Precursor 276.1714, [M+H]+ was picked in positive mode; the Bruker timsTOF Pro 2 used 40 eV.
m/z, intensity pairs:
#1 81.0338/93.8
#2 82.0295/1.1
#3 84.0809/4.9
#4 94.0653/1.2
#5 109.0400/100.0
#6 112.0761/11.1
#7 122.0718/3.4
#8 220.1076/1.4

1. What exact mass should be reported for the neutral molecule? 275.1634
2. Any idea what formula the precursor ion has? C15H22N3O2+
3. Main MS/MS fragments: 122.0718 C6H8N3+, 112.0761 C6H10NO+, 109.0400 C5H5N2O+, 84.0809 C5H10N+, 81.0338 C5H5O+
4. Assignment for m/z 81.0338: C5H5O+
5. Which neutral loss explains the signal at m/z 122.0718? C9H14O2
6. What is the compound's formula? C15H21N3O2
7. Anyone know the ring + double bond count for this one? 7
8. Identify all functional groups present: amide; furan; pyrazole
9. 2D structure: Cc1c(C(=O)N(C)Cc2ccoc2)cnn1C(C)(C)C
10. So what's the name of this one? 1-tert-butyl-N-[(furan-3-yl)methyl]-N,5-dimethyl-1H-pyrazole-4-carboxamide
